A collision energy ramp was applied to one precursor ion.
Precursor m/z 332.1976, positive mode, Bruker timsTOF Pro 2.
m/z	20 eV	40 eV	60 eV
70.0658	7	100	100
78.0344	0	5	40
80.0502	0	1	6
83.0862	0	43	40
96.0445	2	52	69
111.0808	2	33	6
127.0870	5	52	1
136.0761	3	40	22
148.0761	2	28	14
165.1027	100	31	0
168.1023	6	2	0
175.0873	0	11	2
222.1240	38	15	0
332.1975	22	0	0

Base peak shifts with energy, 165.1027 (C9H13N2O+) first, then 70.0658 (C4H8N+) at the top of the ramp.
1. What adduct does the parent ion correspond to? [M+H]+
2. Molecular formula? C18H25N3O3
3. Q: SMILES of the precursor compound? O=C(CC1CCCC1)NCC(=O)N1CCC(Oc2ccccn2)C1
4. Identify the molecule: 2-cyclopentyl-N-{2-oxo-2-[3-(pyridin-2-yloxy)pyrrolidin-1-yl]ethyl}acetamide
